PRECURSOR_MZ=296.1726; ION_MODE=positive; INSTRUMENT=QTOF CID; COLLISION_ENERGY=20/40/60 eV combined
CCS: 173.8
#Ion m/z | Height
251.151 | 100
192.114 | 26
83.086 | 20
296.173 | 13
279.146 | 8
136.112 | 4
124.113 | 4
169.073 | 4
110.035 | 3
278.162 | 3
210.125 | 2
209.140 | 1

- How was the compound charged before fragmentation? [M+H]+
- Formula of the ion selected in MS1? C13H22N5O3+
- What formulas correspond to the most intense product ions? 279.146 C13H19N4O3+; 251.151 C12H19N4O2+; 192.114 C10H14N3O+; 169.073 C6H9N4O2+; 83.086 C6H11+
- Elemental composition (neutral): C13H21N5O3
- In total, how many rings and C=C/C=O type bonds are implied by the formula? 6
- Canonical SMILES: C1CCC(Cn2nnc(C(=O)NCC(O)C(N)=O)c2C)C1
